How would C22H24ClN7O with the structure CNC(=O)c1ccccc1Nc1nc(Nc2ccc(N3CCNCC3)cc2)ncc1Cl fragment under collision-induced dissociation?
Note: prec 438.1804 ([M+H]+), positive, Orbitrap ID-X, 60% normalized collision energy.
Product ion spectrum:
120.0804:4[C8H10N+] 289.1086:4[C17H13N4O+] 314.1041:5[C18H12N5O+] 315.1118:5 316.1189:3[C18H14N5O+] 326.1038:2[C19H12N5O+] 328.1193:3[C19H14N5O+] 330.1350:100[C19H16N5O+]
